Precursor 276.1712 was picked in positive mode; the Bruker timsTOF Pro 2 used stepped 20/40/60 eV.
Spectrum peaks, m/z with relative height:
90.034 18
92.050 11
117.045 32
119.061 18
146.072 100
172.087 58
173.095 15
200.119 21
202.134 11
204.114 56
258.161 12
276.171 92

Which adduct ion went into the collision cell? [M+H]+. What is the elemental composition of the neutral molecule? C15H21N3O2. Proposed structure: COCC1CN(c2nc(C)ccc2C#N)CC(C)(C)O1.
